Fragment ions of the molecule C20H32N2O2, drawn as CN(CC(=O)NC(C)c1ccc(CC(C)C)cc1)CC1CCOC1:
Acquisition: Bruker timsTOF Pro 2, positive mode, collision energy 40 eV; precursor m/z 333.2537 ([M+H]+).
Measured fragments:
strong (>30%): 161.1330 119.0861
medium (5-30%): 105.0702 91.0549
weak (<5%): 117.0708 118.0780
Ion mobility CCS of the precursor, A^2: 191.1
